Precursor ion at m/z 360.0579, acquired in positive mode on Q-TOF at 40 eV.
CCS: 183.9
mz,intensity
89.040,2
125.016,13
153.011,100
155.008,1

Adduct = [M+H]+
Formula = C17H14ClN3O2S
Smiles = COc1cccc(-c2nsc(NC(=O)c3ccc(C)cc3Cl)n2)c1
